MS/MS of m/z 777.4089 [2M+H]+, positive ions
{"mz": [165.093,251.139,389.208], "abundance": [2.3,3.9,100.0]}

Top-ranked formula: C21H28N2O5. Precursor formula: C42H57N4O10+. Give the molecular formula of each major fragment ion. 389.208 C21H29N2O5+; 251.139 C13H19N2O3+. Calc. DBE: 9. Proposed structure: COc1ccc(C(C)NC(=O)NC(C)c2ccc(OC)c(OC)c2)cc1OC. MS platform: Bruker timsTOF Pro 2. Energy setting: 20 eV. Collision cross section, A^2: 278.5.
